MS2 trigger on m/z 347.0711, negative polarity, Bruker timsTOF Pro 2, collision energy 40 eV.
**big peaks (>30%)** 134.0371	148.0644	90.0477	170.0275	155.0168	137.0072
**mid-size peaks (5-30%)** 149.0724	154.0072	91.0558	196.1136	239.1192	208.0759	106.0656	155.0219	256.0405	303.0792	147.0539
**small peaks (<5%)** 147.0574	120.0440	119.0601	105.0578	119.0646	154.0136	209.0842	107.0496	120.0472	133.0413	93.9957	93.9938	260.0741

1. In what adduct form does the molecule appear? [M-H]-
2. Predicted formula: C16H16N2O5S
3. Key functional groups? carboxylic acid, amide, aniline nitrogen, sulfonamide, benzene ring
4. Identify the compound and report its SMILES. Cc1cc(C(=O)O)ccc1S(=O)(=O)N(C)c1ccc(C(N)=O)cc1
